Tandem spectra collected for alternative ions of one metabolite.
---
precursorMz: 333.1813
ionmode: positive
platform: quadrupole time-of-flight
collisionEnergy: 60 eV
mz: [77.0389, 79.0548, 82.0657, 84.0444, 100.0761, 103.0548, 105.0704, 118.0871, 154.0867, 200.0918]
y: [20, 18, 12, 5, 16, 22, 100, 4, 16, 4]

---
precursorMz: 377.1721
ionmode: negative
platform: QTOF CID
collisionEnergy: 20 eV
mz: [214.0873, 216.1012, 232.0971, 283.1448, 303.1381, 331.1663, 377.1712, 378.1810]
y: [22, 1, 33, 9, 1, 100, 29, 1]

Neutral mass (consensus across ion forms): 332.1740 from 333.1813 as [M+H]+; 332.1739 from 377.1721 as [M+HCOO]-
What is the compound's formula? C18H24N2O4
Note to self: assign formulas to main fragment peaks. from the [M+HCOO]- precursor, 331.1663 C18H23N2O4-; 283.1448 C17H19N2O2-; 214.0873 C13H12NO2-
Annotated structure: CC(c1ccccc1)N1CC(C(=O)N2CC(O)CC2CO)CC1=O
